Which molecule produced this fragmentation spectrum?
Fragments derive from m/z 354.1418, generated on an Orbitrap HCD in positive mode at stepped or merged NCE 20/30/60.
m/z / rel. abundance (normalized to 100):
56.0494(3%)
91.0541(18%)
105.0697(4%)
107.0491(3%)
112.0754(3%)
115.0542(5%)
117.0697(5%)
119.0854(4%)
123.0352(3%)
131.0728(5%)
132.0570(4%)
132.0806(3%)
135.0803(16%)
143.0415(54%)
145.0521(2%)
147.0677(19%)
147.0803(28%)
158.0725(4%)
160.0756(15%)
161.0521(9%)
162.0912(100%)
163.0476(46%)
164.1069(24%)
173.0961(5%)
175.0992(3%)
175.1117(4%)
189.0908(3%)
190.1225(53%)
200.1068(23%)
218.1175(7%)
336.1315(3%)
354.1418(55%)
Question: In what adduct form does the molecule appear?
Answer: [M+H]+
Question: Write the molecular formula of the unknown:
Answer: C17H18F3N3O2
Question: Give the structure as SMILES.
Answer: COc1cccc2c1CN(C(=O)C(C)n1ccc(C(F)(F)F)n1)CC2
